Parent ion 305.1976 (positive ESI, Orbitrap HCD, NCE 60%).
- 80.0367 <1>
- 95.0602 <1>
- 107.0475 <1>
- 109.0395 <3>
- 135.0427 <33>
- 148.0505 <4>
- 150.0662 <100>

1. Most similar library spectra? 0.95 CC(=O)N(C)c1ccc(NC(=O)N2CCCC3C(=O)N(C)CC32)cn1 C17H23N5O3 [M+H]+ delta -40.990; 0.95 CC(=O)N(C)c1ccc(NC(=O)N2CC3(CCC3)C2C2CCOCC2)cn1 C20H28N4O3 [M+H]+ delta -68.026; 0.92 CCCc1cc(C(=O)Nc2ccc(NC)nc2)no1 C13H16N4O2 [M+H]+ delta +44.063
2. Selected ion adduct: [M+H]+
3. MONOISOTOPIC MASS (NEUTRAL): 304.1899
4. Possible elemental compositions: C16H24N4O2 (+1.3 ppm), C16H32OS2 (+2.8 ppm), C14H29N2O3P (-4.1 ppm), C15H29ClN2O2 (-4.7 ppm); 7 CHNOPSFCl formulas within 5 ppm
5. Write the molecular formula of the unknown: C16H24N4O2
6. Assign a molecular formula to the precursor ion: C16H25N4O2+
7. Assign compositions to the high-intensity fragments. 150.0662 C7H8N3O+, 148.0505 C7H6N3O+, 135.0427 C6H5N3O+
8. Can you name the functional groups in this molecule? amide; pyridine
9. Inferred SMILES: c1cc(NC(=O)C(=O)NC2CCCC(C)C2C)cnc1NC
